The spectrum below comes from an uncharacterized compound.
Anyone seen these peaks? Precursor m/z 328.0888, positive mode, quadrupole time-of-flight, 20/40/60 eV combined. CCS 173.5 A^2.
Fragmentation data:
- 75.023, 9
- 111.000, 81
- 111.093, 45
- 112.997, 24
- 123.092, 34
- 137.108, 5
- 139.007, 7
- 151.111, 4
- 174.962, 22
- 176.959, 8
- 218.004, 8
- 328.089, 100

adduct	[M+H]+
formula	C14H18ClN3O2S
smiles	Cc1nn(CCNS(=O)(=O)c2ccc(Cl)cc2)c(C)c1C
